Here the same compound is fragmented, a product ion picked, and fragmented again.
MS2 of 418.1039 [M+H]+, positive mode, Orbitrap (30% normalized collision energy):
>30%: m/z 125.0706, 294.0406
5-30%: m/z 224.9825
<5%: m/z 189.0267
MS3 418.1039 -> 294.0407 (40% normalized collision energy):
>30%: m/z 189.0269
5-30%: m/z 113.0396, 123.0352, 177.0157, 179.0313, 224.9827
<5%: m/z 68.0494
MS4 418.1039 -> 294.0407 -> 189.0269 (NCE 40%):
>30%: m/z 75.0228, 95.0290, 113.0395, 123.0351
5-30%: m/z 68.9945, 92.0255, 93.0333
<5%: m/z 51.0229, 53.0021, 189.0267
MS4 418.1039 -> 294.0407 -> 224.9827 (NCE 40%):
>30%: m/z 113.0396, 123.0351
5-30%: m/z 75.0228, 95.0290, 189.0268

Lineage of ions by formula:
C17H19F3N3O4S+ -(C6H8N2O)-> C11H11F3NO3S+ -(C4H7N)-> C7H4F3O3S+
Chemical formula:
C17H18F3N3O4S
Resolved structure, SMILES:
Cc1cc(C)nc(OC2CCN(S(=O)(=O)c3ccc(OC(F)(F)F)cc3)C2)n1
